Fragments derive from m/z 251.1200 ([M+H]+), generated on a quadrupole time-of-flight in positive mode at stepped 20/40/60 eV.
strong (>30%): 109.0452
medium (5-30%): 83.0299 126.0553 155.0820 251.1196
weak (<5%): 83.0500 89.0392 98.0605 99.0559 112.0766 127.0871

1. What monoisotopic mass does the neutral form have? 250.1118
2. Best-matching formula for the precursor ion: C13H16FN2O2+
3. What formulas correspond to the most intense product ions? 155.0820 C7H11N2O2+, 126.0553 C6H8NO2+, 109.0452 C7H6F+, 98.0605 C5H8NO+, 83.0500 C5H7O+
4. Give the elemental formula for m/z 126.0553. C6H8NO2+
5. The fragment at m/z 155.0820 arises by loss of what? C6H5F
6. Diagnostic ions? 109.0452 = fluorobenzyl
7. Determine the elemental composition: C13H15FN2O2
8. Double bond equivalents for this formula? 7
9. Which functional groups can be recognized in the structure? imide, urea, benzene ring, aryl fluoride
10. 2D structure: CC1NC(=O)N(Cc2ccccc2F)C(=O)C1C
